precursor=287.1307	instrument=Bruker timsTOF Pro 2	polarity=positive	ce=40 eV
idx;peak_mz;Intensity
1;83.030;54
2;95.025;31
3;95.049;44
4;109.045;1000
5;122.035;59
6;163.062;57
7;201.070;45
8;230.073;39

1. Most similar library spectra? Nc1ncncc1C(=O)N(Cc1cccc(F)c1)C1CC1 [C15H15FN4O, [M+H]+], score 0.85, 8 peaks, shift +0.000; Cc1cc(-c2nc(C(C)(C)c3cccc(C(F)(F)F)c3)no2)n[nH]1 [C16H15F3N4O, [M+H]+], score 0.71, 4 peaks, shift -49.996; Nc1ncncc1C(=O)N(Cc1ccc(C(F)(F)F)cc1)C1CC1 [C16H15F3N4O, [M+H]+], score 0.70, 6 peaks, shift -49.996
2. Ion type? [M+H]+
3. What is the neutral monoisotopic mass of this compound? 286.1230
4. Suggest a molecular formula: C15H15FN4O
5. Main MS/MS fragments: 163.062 C7H7N4O+; 122.035 C5H4N3O+; 109.045 C7H6F+
6. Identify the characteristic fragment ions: 109.045 = fluorobenzyl
7. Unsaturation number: 10
8. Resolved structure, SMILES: Nc1ncncc1C(=O)N(Cc1ccc(F)cc1)C1CC1
9. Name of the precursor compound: 4-amino-N-cyclopropyl-N-[(4-fluorophenyl)methyl]pyrimidine-5-carboxamide
